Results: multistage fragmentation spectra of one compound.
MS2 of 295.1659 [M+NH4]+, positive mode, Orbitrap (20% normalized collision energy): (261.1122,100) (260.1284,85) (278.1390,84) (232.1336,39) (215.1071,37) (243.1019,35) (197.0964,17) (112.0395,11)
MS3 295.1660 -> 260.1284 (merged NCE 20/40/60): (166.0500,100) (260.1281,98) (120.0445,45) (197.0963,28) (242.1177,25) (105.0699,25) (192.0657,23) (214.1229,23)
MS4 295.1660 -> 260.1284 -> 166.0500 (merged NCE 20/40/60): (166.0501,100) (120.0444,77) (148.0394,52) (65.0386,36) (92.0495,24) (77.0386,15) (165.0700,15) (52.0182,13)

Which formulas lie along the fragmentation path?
C15H23N2O4+ -(H5NO)-> C15H18NO3+ -(C7H10)-> C8H8NO3+
Which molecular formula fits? C15H19NO4
Compound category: Prenol lipids / Terpene lactones
SMILES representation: CC(=CC(=O)CC12C(=O)OC3(C)CCC1CC32)C(N)=O
Identified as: Pinthunamide
